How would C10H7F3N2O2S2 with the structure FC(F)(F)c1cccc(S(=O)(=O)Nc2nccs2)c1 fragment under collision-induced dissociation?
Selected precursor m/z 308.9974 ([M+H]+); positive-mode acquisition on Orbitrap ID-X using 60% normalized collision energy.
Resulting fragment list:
+++ [30-100%]: 100.0085 | ++ [5-30%]: 57.9869,72.9977 | + [0-5%]: 145.0255
